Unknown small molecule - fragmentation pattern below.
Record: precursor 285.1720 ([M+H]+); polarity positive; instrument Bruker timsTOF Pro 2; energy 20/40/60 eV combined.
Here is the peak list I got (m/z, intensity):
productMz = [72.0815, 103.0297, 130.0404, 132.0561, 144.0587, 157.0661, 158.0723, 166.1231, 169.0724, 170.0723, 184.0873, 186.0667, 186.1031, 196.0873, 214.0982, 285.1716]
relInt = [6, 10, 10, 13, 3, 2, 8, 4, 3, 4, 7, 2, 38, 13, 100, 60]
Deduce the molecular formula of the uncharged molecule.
C16H20N4O
Which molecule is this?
5-[4-(pyrrolidine-1-carbonyl)piperidin-1-yl]pyridine-2-carbonitrile
Write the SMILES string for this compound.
N#Cc1ccc(N2CCC(C(=O)N3CCCC3)CC2)cn1
